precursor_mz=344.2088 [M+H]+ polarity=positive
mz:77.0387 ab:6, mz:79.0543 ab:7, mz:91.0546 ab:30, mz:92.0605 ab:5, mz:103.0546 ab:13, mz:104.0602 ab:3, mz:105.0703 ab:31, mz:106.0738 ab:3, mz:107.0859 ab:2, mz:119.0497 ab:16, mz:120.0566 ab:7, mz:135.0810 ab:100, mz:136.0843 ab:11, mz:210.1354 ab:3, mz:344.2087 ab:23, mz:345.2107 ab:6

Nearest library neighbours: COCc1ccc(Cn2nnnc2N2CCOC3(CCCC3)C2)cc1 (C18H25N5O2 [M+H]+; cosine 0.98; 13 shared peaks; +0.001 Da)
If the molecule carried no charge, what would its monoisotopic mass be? 343.2008
Identify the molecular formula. C18H25N5O2
Diagnostic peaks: 91.0546 = benzyl/tropylium, 77.0387 = phenyl
What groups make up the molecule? methoxy; benzene ring; morpholine
Compound: 8-(1-{[4-(methoxymethyl)phenyl]methyl}-1H-1,2,3,4-tetrazol-5-yl)-6-methyl-5-oxa-8-azaspiro[3.5]nonane
Structure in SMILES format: COCc1ccc(Cn2nnnc2N2CC(C)OC3(CCC3)C2)cc1
Which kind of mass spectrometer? Bruker timsTOF Pro 2
Collision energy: 20/40/60 eV combined
CCS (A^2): 181.1
